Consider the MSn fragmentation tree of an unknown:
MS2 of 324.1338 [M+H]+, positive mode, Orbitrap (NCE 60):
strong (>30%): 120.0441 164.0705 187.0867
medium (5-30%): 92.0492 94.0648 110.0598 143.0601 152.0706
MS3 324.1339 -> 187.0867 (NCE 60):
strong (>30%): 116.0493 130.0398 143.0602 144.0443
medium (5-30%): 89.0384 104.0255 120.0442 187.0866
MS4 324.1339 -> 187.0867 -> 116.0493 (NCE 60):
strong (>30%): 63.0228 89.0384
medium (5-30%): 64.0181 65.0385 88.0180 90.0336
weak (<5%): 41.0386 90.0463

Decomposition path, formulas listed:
C18H18N3O3+ -(C7H7NO2)-> C11H11N2O+ -(C3H5NO)-> C8H6N+
1. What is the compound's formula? C18H17N3O3
2. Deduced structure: Cc1ccc(C(=O)OCCn2c(C)nc3ccccc3c2=O)cn1
